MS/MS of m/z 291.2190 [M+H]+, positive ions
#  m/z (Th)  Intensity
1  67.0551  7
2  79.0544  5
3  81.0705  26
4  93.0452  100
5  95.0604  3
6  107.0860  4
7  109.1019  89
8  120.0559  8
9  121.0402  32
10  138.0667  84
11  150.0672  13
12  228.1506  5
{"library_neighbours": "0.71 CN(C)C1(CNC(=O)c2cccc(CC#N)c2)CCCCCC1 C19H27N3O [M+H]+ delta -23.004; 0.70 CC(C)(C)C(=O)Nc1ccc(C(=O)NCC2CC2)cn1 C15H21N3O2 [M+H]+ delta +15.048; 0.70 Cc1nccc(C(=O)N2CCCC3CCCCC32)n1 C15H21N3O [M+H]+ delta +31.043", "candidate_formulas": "C13H27FN4O2 (-0.3 ppm), C16H26N4O (+3.7 ppm), C13H30N4OS (-8.0 ppm); 8 CHNOPSFCl formulas within 10 ppm", "formula": "C16H26N4O", "fragments": "150.0672 C7H8N3O+; 138.0667 C6H8N3O+; 121.0402 C6H5N2O+; 120.0559 C6H6N3+; 109.1019 C8H13+; 93.0452 C5H5N2+; 81.0705 C6H9+; 67.0551 C5H7+", "smiles": "Cc1nccc(C(=O)NCC2(N(C)C)CCCCCC2)n1", "instrument": "Bruker timsTOF Pro 2", "collision_energy": "40 eV"}
